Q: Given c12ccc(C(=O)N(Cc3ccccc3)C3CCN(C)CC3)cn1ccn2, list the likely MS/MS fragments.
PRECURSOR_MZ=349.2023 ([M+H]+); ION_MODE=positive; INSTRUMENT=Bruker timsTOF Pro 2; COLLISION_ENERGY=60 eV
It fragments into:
70.065 235
78.033 43
90.034 135
91.054 999
96.081 219
98.097 416
117.045 968
119.061 287
145.040 452
147.056 176
162.066 77
252.112 43
CCS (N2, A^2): 188.9
